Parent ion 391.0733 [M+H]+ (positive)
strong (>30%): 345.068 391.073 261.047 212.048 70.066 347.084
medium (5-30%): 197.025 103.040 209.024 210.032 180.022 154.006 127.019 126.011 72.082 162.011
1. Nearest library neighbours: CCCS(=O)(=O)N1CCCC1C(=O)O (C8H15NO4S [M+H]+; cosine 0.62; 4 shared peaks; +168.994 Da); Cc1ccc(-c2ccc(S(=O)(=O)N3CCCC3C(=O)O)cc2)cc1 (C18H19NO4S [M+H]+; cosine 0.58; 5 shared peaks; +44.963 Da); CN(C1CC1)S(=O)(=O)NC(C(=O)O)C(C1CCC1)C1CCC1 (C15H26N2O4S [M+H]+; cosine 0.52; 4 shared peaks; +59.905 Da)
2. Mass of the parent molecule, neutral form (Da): 390.0652
3. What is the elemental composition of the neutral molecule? C15H19ClN2O6S
4. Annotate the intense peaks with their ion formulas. 345.068 C14H18ClN2O4S+, 261.047 C10H14ClN2O2S+, 212.048 C10H11ClNO2+
5. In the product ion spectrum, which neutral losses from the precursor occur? CH2O2 (formic acid (or H2O + CO)) to 345.068
6. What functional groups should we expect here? carboxylic acid, amide, methoxy, sulfonamide, benzene ring, pyrrolidine, aryl chloride
7. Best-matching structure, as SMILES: S(=O)(=O)(c1cc(NC(=O)C(C)(OC)C(=O)O)ccc1Cl)N1CCCC1
8. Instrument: Bruker timsTOF Pro 2
9. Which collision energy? stepped 20/40/60 eV
10. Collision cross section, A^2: 189.7
